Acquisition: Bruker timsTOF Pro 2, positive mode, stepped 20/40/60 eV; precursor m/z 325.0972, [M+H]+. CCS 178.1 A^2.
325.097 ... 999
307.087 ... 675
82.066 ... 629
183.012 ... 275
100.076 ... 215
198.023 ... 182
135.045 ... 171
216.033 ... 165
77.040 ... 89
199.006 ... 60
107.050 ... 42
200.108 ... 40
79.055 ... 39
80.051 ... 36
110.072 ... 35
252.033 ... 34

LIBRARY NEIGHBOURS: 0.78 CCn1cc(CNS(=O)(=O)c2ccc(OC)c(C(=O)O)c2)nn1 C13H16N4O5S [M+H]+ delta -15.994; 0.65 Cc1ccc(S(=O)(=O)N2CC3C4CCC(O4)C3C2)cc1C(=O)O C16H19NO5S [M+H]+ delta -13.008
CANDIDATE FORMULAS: C14H17F4O2P (-0.9 ppm), C13H16N4O4S (+2.2 ppm), C10H15ClF2N6O2 (-4.3 ppm), C10H18Cl2N6O2 (+9.5 ppm); 74 CHNOPSFCl formulas within 10 ppm
FORMULA: C13H16N4O4S
NEUTRAL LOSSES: H2O (water) to 307.087
DIAGNOSTIC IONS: 77.040 = phenyl
GROUPS: carboxylic acid, sulfonamide, benzene ring
SMILES: CCn1cc(CNS(=O)(=O)c2cc(C)cc(C(=O)O)c2)nn1
